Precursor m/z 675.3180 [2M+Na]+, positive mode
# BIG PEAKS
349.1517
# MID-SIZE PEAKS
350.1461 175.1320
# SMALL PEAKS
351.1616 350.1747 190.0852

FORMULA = C19H22N2O3
FRAGMENTS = 349.1517 C19H22N2NaO3+, 190.0852 C11H12NO2+
SMILES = OCCOc1ccccc1CNC(=O)C1CCCc2cccnc21
INSTRUMENT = Bruker timsTOF Pro 2
COLLISION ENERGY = 60 eV
CCS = 249.6
